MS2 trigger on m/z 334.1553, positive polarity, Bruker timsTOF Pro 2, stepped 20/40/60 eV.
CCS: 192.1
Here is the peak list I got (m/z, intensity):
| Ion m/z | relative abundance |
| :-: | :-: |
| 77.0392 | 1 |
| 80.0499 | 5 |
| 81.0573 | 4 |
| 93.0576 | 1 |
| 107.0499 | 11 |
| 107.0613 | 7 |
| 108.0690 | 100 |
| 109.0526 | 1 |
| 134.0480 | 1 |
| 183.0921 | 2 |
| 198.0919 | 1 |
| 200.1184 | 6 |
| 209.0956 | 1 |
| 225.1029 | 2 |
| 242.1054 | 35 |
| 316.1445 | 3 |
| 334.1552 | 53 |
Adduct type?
[M+H]+
Theoretical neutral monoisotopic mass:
333.1477
Annotated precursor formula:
C20H20N3O2+
Annotate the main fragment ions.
316.1445 C20H18N3O+, 242.1054 C14H14N2O2+, 200.1184 C12H14N3+, 108.0690 C6H8N2+, 107.0613 C6H7N2+, 107.0499 C7H7O+, 80.0499 C5H6N+
m/z 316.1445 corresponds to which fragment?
C20H18N3O+
Can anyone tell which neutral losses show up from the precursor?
H2O (water) to 316.1445
So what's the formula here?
C20H19N3O2
RDBE:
13
Does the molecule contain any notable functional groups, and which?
amide, phenol, aniline nitrogen, benzene ring, pyridine
In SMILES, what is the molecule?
O=C(Cc1cccc(O)c1)Nc1ccc(NCc2ccccn2)cc1
